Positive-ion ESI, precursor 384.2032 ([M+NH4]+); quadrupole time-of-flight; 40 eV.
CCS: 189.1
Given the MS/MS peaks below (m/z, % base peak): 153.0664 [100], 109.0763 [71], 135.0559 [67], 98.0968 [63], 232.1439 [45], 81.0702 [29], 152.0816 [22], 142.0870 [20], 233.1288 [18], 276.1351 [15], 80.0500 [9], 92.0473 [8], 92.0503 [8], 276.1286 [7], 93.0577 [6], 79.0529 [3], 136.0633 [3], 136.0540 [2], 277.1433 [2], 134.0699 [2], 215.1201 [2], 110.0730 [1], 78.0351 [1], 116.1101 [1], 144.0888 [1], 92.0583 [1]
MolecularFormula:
C20H22N4O3
Predicted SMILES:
c1cc(NC(C)=O)ccc1CNC(=O)C1CC(=O)N(C)C1c1cccnc1
Which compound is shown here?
rac-(2R,3R)-N-[(4-acetamidophenyl)methyl]-1-methyl-5-oxo-2-(pyridin-3-yl)pyrrolidine-3-carboxamide
